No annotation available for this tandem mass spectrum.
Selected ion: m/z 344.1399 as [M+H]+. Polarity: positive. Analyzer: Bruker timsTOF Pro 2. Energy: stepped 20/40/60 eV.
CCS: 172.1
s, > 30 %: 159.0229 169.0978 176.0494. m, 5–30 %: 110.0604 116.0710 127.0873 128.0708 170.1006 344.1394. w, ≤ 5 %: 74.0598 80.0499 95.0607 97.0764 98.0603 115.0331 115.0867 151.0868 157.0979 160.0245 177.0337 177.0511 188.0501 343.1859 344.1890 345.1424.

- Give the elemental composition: C13H21N5O4S
- What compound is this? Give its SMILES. CC(=O)N1CC(NC(=O)CCNS(=O)(=O)c2cn(C)c(C)n2)C1
